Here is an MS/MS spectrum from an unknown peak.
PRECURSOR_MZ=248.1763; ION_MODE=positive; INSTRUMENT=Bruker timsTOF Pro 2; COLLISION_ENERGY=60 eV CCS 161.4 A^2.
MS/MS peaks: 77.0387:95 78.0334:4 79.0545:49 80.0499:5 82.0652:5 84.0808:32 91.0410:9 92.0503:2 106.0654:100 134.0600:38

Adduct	[M+H]+
Neutral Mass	247.1685
Precursor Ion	C14H22N3O+
Formula	C14H21N3O
Smiles	CNCC1CCCN1C(=O)Cc1ccc(C)nc1
Name	1-{2-[(methylamino)methyl]pyrrolidin-1-yl}-2-(6-methylpyridin-3-yl)ethan-1-one
